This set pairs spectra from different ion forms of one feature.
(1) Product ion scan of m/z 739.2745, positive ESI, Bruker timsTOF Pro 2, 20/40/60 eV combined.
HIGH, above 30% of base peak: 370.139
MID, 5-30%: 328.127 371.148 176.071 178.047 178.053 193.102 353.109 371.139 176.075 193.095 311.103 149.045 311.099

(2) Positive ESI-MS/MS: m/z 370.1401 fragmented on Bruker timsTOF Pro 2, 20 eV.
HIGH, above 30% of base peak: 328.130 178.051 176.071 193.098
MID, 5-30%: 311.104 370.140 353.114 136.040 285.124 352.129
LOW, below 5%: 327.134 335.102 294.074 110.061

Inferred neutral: 369.1336 from 739.2745 as [2M+H]+, 369.1328 from 370.1401 as [M+H]+
formula: C19H19N3O5
fragments: from the [2M+H]+ precursor, 370.139 C19H20N3O5+; 328.127 C17H18N3O4+; 311.103 C17H15N2O4+; 176.071 C10H10NO2+
smiles: CC(=O)Nc1ccc(O)c(C(=O)NCc2cccc(N3CCOC3=O)c2)c1
